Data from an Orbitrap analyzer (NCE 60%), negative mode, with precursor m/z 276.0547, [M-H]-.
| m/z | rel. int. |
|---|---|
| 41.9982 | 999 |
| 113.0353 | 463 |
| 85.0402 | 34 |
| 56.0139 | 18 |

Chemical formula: C13H12ClN3O2
Candidate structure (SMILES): CN1C(=O)NC(Cc2c[nH]c3c(Cl)cccc23)C1=O
Any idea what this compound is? Necrostatin 2
